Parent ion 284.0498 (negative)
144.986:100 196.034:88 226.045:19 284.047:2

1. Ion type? [M-H]-
2. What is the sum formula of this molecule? C13H13ClFNO3
3. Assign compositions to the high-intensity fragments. 226.045 C11H10ClFNO-, 196.034 C10H8ClFN-, 144.986 C6H3ClFO-
4. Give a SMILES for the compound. c1c(OCC(=O)NC2C3COCC32)ccc(Cl)c1F
5. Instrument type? Bruker timsTOF Pro 2
6. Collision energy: 20 eV
7. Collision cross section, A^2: 165.2
